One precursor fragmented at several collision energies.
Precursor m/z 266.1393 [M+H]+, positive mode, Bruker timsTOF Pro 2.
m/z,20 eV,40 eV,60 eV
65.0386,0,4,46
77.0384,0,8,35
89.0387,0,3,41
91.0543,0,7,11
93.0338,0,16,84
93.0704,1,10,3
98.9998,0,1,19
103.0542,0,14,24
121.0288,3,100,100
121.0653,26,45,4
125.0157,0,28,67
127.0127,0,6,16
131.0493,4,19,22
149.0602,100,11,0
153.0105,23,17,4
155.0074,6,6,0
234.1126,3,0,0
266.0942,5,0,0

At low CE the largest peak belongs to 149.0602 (C9H9O2+); by high CE, 121.0288 (C7H5O2+) is largest.
fragments: 149.0602 C9H9O2+; 131.0493 C9H7O+; 121.0653 C8H9O+; 121.0288 C7H5O2+; 103.0542 C8H7+; 93.0704 C7H9+; 93.0338 C6H5O+; 91.0543 C7H7+
formula: C14H19NO4
smiles: CCOc1ccccc1C(=O)NC(C)CC(=O)OC
